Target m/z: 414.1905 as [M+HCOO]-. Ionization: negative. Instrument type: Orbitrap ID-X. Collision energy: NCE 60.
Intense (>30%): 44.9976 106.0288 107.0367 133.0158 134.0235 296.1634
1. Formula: C22H27NO4
2. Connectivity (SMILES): CCOC(=O)c1cc(NC(=O)C(C)c2ccc(CC(C)C)cc2)ccc1O
3. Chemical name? ethyl 2-hydroxy-5-{[2-(4-isobutylphenyl)propanoyl]amino}benzoate
